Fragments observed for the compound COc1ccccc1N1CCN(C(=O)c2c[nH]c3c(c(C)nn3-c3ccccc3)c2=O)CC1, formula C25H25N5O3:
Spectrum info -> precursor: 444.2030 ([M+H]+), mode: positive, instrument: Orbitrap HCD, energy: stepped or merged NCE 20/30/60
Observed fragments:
LARGE (over 30%) | 150.0912 [C9H12NO+] 193.1335 [C11H17N2O+] 252.0766 [C14H10N3O2+] 295.1192 [C16H15N4O2+] 444.2028 [C25H26N5O3+]
MEDIUM (5 to 30%) | 118.0649 [C8H8N+] 234.0661 [C14H8N3O+] 251.0926 [C14H11N4O+] 270.0874 321.1341 [C18H17N4O2+]
SMALL (up to 5%) | 120.0442 [C7H6NO+] 121.0520 [C7H7NO+] 157.0757 [C10H9N2+] 161.0707 [C9H9N2O+] 184.0866 [C11H10N3+] 350.1494
